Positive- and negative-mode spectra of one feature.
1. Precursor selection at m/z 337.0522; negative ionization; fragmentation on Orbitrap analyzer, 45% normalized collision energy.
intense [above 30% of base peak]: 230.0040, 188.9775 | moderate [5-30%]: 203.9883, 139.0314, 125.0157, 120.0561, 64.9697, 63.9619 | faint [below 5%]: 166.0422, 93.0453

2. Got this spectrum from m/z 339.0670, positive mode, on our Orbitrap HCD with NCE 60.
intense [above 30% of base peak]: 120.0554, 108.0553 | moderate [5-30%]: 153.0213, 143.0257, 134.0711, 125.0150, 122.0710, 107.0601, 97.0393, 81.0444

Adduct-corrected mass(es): 338.0595 from 337.0522 as [M-H]-, 338.0597 from 339.0670 as [M+H]+.
Which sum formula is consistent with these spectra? C14H15ClN4O2S. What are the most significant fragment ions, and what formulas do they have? from the [M-H]- precursor, 230.0040 C9H9ClNO2S-, 203.9883 C7H7ClNO2S-, 188.9775 C7H6ClO2S-, 64.9697 HO2S-, 63.9619 O2S-. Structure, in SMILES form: Cc1ccc(S(=O)(=O)NC2CN(c3cnccn3)C2)cc1Cl.
